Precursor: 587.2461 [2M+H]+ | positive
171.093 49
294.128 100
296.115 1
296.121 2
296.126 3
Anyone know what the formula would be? C14H19N3O2S
Assign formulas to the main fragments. 171.093 C11H11N2+
Compound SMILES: c1ccc(C(C)NS(=O)(=O)CCC)cc1-n1cccn1
Instrument: Bruker timsTOF Pro 2
Collision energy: stepped 20/40/60 eV
Collision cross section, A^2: 224.9
